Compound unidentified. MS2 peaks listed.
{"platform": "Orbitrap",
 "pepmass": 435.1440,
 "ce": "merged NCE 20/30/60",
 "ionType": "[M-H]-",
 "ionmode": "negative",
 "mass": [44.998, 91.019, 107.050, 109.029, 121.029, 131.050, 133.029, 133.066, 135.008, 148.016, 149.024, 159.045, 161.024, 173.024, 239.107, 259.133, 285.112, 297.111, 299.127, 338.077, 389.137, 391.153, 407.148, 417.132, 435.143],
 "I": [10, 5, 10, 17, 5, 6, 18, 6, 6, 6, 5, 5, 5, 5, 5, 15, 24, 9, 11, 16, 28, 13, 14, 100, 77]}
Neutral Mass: 436.1522
Precursor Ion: C25H23O7-
Fragments: 417.132 C25H21O6-, 407.148 C24H23O6-, 389.137 C24H21O5-, 338.077 C19H14O6-, 285.112 C17H17O4-, 259.133 C16H19O3-, 133.029 C8H5O2-, 109.029 C6H5O2-
Neutral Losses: H2O (water) to 417.132, CO (carbon monoxide) to 407.148
Formula: C25H24O7
Rdbe: 14
Class: Phenylpropanoids and polyketides > Isoflavonoids > Isoflavans
Np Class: Shikimates and Phenylpropanoids > Isoflavonoids > Coumaronochromones
Groups: ketone; phenol; alcohol; benzene ring; prenyl
Smiles: CC(C)=CCc1c2c(c(O)c3c1OC1Oc4cc(O)ccc4C1(O)C3=O)C=CC(C)(C)O2
Name: Erysenegalensein J
Reported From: Erythrina senegalensis
